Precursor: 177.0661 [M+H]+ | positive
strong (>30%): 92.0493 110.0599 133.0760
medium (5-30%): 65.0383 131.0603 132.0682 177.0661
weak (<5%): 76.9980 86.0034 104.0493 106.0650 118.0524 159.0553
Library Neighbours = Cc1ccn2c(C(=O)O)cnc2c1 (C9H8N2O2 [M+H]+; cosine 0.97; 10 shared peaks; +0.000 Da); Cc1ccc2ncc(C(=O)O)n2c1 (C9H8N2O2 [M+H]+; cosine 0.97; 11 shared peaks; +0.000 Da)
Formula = C9H8N2O2
Fragments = 159.0553 C9H7N2O+; 133.0760 C8H9N2+; 132.0682 C8H8N2+; 131.0603 C8H7N2+
Smiles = c12cccc(C)n1c(C(=O)O)cn2
Instrument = Orbitrap ID-X
Collision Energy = 45% (normalized)
